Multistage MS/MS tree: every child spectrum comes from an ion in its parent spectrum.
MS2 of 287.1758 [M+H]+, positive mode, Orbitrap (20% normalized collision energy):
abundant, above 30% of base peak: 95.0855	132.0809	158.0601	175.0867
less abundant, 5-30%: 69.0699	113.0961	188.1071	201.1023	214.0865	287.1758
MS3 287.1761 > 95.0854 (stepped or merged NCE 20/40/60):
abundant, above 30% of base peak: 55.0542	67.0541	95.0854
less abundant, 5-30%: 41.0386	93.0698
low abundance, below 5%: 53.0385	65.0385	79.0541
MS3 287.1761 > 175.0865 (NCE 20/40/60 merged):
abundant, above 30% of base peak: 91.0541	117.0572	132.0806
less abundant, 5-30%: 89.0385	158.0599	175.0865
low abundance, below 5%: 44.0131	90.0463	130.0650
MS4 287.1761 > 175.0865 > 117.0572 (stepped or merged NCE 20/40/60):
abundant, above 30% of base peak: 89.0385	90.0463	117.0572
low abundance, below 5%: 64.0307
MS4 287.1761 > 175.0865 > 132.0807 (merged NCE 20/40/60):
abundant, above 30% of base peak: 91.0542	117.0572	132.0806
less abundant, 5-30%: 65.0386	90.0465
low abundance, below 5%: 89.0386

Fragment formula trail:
C17H23N2O2+ -(C10H12N2O2)-> C7H11+
C17H23N2O2+ -(C7H12O)-> C10H11N2O+ -(C2H4NO)-> C8H7N+
C17H23N2O2+ -(C7H12O)-> C10H11N2O+ -(CHNO)-> C9H10N+
1. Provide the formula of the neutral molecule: C17H22N2O2
2. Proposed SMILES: Cn1c(C(=O)NC2CCOC(C)(C)C2)cc2ccccc21
